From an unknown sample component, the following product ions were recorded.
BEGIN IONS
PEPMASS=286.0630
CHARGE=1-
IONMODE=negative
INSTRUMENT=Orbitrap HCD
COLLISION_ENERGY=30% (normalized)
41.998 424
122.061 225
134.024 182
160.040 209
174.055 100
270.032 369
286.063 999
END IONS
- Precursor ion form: [M-H]-
- Mass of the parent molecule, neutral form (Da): 287.0713
- Assign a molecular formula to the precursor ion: C16H13ClNO2-
- Identify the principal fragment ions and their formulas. 270.032 C15H9ClNO2-, 160.040 C9H6NO2-, 134.024 C7H4NO2-, 122.061 C7H8NO-, 41.998 CNO-
- Annotate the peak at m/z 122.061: C7H8NO-
- Assign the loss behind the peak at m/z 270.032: CH4
- Are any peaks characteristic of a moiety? 41.998 = cyanate
- Proposed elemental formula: C16H14ClNO2
- RDBE: 10
- What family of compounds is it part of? Cinnamic acids and derivatives / Cinnamic acid amides
- Detected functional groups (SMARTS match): amide, methoxy, benzene ring, aryl chloride
- Give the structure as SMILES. COc1cccc(NC(=O)C=Cc2ccc(Cl)cc2)c1
